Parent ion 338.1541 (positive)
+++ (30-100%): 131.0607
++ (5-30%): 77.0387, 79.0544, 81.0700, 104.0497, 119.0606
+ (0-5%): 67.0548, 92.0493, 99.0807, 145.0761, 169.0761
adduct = [M+H]+
candidate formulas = C13H24FN3O4S (-1.0 ppm), C16H23N3O3S (+2.4 ppm), C18H21F2NO3 (-6.3 ppm); 47 CHNOPSFCl formulas within 10 ppm
formula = C16H23N3O3S
fragments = 131.0607 C8H7N2+, 119.0606 C7H7N2+, 81.0700 C6H9+, 79.0544 C6H7+, 77.0387 C6H5+
smiles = COC1(CS(=O)(=O)N(C)Cc2nc3ccccc3[nH]2)CCCC1
name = N-[(1H-1,3-benzodiazol-2-yl)methyl]-1-(1-methoxycyclopentyl)-N-methylmethanesulfonamide
instrument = Bruker timsTOF Pro 2
collision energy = 60 eV
ccs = 175.3
